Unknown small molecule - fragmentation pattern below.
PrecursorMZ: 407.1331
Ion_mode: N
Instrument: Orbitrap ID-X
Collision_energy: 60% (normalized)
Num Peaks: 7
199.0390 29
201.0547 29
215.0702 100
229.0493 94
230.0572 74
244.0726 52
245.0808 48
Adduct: [M-H]-
Anyone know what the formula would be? C20H24O9
Does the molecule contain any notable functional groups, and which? ketone; phenol; alcohol; methoxy; glycoside; benzene ring
2D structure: COc1cc(OC2OC(CO)C(O)C(O)C2O)cc2cc(C)c(C(C)=O)c(O)c12
Identified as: Tinnevellin glucoside
Which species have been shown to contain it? Senna alexandrina
